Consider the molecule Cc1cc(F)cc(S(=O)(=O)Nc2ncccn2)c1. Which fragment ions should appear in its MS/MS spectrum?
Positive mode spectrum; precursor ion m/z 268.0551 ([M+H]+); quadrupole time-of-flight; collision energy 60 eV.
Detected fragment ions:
67.0290 / 35
68.0370 / 101
79.0290 / 32
83.0293 / 1000
89.0383 / 114
95.0480 / 37
109.0455 / 877
187.0545 / 30
